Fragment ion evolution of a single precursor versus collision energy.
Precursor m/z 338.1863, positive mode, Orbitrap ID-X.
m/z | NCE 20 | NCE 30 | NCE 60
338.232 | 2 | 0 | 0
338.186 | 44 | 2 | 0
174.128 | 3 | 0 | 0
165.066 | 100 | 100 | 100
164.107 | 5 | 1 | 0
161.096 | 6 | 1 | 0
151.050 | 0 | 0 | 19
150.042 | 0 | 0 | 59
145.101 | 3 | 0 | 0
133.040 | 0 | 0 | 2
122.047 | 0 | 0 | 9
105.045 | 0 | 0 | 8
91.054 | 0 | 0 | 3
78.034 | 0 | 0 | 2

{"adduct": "[M+H]+", "fragments": "165.066 C8H9N2O2+; 151.050 C7H7N2O2+; 150.042 C7H6N2O2+", "formula": "C20H23N3O2", "smiles": "COc1ccc(NC(=O)N2CC3(CCC3)C2c2ccccc2)c(C)n1"}
